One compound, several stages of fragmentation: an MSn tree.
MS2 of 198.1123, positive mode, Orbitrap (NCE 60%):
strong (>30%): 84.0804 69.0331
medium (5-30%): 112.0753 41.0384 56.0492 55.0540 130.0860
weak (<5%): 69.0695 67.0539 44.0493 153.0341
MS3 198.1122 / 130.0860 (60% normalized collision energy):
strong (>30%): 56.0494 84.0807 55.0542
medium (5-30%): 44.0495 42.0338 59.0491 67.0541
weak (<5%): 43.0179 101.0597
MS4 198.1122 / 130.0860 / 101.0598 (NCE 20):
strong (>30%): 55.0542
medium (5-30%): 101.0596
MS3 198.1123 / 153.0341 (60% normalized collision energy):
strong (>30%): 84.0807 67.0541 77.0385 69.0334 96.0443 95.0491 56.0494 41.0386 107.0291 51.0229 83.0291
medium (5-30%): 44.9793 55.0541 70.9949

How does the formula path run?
C10H16NO3+, minus C4H4O gives C6H12NO2+, minus CH3N gives C5H9O2+
{"adduct": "[M+H]+", "formula": "C10H15NO3", "smiles": "O=C(O)C1CCCN(C(=O)C2CC2)C1"}
